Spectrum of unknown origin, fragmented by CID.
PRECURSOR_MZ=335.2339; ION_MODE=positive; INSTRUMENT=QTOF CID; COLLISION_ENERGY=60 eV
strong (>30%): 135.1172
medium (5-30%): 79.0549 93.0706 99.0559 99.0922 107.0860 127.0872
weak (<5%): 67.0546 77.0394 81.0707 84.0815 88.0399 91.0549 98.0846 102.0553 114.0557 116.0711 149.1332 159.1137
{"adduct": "[M+H]+", "formula": "C19H30N2O3", "rdbe": "6", "smiles": "COC(=O)N1CCCN(C(=O)CC23CC4CC(CC(C4)C2)C3)CC1"}
